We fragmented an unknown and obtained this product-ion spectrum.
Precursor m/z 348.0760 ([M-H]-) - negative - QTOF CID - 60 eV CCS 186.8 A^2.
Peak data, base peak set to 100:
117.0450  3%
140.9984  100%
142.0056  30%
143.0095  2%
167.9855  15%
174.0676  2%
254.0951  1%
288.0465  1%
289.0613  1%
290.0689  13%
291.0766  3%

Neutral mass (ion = [M-H]-): 348.0760 + 1.0073 = 349.0833 Da.
formula_candidates=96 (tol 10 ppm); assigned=C16H16ClN3O4; error=+1.0 ppm; rdbe=10
The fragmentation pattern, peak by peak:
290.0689 C14H13ClN3O2-, loss of C2H2O2
167.9855 C7H3ClNO2-, loss of C9H12N2O2
117.0450 C7H5N2-, loss of C9H10ClNO4
We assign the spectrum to 2-(2-chloro-4-{4H,5H,6H,7H-pyrazolo[1,5-a]pyridine-3-amido}phenoxy)acetic acid, formula C16H16ClN3O4, SMILES c1(OCC(=O)O)ccc(NC(=O)c2cnn3c2CCCC3)cc1Cl.
